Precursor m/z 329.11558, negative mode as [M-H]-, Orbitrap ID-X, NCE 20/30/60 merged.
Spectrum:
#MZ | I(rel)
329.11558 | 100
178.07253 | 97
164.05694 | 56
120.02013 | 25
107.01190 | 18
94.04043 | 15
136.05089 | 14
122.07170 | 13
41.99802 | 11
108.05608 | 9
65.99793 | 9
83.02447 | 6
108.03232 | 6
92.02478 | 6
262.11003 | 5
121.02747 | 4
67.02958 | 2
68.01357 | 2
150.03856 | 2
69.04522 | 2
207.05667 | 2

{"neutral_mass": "330.1241", "formula": "C15H15FN6O2", "groups": "amide, benzene ring, pyrimidine, aryl fluoride", "smiles": "c1(=O)c2nnn(CC)c2ncn1CC(=O)NCc1ccc(F)cc1"}
